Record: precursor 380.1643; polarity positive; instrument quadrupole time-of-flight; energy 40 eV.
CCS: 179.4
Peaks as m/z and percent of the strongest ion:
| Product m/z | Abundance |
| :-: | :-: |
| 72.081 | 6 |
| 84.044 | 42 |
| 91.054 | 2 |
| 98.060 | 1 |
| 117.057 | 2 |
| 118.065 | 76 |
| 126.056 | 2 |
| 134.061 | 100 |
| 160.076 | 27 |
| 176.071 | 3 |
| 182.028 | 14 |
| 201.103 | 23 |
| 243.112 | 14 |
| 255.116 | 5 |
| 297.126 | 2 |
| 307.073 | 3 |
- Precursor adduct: [M+H]+
- Marker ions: 91.054 = benzyl/tropylium
- Suggest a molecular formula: C18H25N3O4S
- Anyone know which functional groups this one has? amide, lactam, sulfonamide, benzene ring
- Structure, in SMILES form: CCN(CC)S(=O)(=O)c1ccc2c(c1)CCN2C(=O)CC1CCC(=O)N1
